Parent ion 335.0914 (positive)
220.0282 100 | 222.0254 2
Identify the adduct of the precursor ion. [M+H]+. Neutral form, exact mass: 334.0833. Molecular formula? C15H15ClN4O3. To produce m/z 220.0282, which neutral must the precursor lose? C5H9NO2. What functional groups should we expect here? carboxylic acid; amide; benzene ring; aryl chloride. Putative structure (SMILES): Cc1nn(-c2cccc(Cl)c2)nc1C(=O)N(CC(=O)O)C1CC1. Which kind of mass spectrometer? Bruker timsTOF Pro 2. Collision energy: 20 eV. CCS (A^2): 177.5.
